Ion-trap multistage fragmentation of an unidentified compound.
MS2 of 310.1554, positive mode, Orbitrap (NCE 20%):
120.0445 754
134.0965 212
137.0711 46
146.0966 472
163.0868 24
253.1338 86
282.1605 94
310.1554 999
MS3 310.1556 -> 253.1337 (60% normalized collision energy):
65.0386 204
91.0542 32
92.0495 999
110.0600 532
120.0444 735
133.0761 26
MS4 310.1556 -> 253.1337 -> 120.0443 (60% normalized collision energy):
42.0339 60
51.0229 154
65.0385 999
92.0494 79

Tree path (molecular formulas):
C18H20N3O2+ -(C2H3NO)-> C16H17N2O+ -(C9H11N)-> C7H6NO+
- Which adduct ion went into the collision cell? [M+H]+
- Suggest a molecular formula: C18H19N3O2
- Give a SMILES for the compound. Cc1ccc(N2CCN(C(=O)c3ccc(C)nc3)CC2=O)cc1
